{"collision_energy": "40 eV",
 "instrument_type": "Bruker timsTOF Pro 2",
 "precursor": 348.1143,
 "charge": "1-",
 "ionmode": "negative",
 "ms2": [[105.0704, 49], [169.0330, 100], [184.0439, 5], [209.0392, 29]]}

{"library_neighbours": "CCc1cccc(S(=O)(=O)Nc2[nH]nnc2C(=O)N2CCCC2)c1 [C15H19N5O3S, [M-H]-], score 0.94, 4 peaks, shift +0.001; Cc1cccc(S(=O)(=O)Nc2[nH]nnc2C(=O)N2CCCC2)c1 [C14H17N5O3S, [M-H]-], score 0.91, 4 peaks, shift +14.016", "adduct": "[M-H]-", "candidate_formulas": "C8H25ClN7O2PS (-0.2 ppm), C15H19N5O3S (+2.1 ppm), C18H15F4N3 (+3.9 ppm), C11H19N5O8 (-5.1 ppm), C11H21F2NO9 (+9.0 ppm); 79 CHNOPSFCl formulas within 10 ppm", "formula": "C15H19N5O3S", "groups": "amide, sulfonamide, benzene ring, pyrrolidine", "smiles": "Cc1ccc(S(=O)(=O)Nc2[nH]nnc2C(=O)N2CCCC2)c(C)c1"}
